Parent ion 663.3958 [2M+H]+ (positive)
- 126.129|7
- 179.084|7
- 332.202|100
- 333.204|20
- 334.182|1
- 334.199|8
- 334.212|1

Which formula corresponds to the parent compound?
C15H29N3O3S
Putative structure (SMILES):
C1CC(CNC(=O)C(N)CC2CCCCC2)CN1S(C)(=O)=O
Instrument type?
Bruker timsTOF Pro 2
Collision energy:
40 eV
CCS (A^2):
253.5
